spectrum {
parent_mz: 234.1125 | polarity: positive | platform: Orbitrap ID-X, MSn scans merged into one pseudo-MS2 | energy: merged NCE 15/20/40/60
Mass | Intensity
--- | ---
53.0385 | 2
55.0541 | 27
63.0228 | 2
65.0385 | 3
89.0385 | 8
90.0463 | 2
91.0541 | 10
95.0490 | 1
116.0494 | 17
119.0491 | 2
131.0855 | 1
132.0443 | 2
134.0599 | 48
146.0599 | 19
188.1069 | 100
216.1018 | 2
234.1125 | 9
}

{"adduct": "[M+H]+", "precursor_ion": "C13H16NO3+", "neutral_losses": "CH2O2 (formic acid (or H2O + CO)) to 188.1069", "formula": "C13H15NO3", "name": "(2R)-3-methyl-2-(1-oxo-2,3-dihydro-1H-isoindol-2-yl)butanoic acid", "smiles": "C(C)(C)C(C(=O)O)N1Cc2ccccc2C1=O", "reported_from": "Hericium erinaceus"}
